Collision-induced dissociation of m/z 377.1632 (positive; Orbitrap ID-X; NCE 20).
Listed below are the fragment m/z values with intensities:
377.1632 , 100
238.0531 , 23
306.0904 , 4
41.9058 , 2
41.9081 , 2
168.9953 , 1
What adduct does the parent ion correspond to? [M+H]+. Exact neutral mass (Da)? 376.1569. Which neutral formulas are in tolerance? C10H23ClF2N8O3 (+2.5 ppm), C18H24N4O3S (-2.6 ppm), C13H27F2N2O6P (-4.1 ppm); 49 CHNOPSFCl formulas within 5 ppm. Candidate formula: C18H24N4O3S. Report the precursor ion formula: C18H25N4O3S+. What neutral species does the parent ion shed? C4H9N (pyrrolidine) to 306.0904. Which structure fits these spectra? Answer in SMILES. Cn1cc(CCCNC(=O)c2cccc(S(=O)(=O)N3CCCC3)c2)cn1.
